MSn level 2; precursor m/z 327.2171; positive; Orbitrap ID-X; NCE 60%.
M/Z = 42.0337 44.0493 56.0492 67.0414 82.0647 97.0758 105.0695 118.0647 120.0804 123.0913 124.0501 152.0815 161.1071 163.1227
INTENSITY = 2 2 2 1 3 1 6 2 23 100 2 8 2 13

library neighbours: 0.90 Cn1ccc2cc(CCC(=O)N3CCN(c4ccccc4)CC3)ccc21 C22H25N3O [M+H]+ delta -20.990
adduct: [M+H]+
neutral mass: 326.2107
formula: C19H26N4O
smiles: Cc1n[nH]c(C)c1C(C)CC(=O)N1CCN(c2ccccc2)CC1
